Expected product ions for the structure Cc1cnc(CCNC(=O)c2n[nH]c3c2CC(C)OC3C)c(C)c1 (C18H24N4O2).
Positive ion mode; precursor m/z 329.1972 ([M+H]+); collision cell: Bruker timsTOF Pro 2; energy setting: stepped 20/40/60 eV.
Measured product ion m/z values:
329.199 1000 = C18H25N4O2+ | 179.082 115 = C9H11N2O2+ | 151.124 54 = C9H15N2+ | 135.056 132 = C7H7N2O+ | 134.097 903 = C9H12N+ | 106.066 76 = C7H8N+ | 79.055 20 | 77.039 31 = C6H5+
